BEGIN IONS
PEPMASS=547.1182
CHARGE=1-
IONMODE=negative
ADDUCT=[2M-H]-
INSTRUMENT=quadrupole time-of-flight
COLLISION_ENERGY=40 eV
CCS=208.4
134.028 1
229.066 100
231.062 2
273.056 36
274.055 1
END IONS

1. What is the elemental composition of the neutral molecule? C10H14N2O5S
2. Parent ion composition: C20H27N4O10S2-
3. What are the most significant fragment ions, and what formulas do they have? 229.066 C9H13N2O3S-
4. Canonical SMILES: Cc1noc(C)c1S(=O)(=O)N1CCC(C(=O)O)C1
